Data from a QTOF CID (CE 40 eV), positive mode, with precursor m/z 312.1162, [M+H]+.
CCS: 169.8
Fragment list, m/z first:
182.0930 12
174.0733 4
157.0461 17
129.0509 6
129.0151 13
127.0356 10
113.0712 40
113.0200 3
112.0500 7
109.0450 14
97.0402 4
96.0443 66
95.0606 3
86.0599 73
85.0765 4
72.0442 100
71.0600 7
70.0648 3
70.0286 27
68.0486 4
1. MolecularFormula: C14H15F2N3O3
2. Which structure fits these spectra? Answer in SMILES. Cc1noc(C)c1NC(=O)NCCOc1ccc(F)cc1F
